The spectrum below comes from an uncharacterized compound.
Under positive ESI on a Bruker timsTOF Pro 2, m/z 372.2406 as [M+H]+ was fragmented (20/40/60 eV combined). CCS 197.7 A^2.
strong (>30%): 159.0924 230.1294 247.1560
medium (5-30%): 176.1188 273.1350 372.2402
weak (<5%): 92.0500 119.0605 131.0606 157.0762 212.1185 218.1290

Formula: C20H29N5O2
Smiles: O=C(CCNC(=O)NC1CCCCC1)NCCCc1nc2ccccc2[nH]1
Name: N-[3-(1H-1,3-benzodiazol-2-yl)propyl]-3-[(cyclohexylcarbamoyl)amino]propanamide
